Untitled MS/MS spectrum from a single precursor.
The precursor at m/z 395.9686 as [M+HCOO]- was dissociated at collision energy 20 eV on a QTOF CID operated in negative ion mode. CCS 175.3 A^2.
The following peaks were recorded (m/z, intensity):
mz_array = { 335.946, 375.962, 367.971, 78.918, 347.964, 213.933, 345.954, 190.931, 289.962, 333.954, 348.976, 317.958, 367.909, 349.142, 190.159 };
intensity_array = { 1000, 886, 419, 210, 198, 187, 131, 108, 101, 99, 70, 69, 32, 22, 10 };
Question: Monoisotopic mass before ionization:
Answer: 350.9706
Question: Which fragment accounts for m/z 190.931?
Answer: C6H2BrF2-
Question: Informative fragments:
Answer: 78.918 = bromide
Question: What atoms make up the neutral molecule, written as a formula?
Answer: C15H8BrF2NO2
Question: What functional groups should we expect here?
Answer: imide; benzene ring; aryl fluoride; aryl bromide
Question: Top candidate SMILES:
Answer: O=C1Cc2ccccc2C(=O)N1c1c(F)cc(Br)cc1F
